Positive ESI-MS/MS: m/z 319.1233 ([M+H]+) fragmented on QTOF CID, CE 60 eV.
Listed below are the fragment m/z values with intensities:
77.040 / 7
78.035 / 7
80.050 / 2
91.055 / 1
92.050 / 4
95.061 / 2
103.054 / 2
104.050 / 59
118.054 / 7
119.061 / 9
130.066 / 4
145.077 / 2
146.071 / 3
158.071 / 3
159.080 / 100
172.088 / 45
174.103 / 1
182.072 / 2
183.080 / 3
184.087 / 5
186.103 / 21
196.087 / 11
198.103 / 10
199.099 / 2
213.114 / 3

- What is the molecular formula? C15H18N4O2S
- Can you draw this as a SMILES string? O=S(=O)(NC1CCc2nnc(-c3ccccc3)n2C1)C1CC1
- Name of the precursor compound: N-{3-phenyl-5H,6H,7H,8H-[1,2,4]triazolo[4,3-a]pyridin-6-yl}cyclopropanesulfonamide
